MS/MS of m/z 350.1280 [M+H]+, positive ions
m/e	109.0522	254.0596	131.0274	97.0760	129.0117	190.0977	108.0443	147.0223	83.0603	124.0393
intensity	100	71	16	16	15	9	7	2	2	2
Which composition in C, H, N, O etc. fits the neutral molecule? C15H19N5O3S. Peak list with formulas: 254.0596 C10H12N3O3S+; 109.0522 C6H7NO+; 97.0760 C5H9N2+. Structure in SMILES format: Cc1cc(C)n(C(CNS(=O)(=O)c2cn(C)cn2)c2ccco2)n1. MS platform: Orbitrap ID-X. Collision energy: NCE 20.
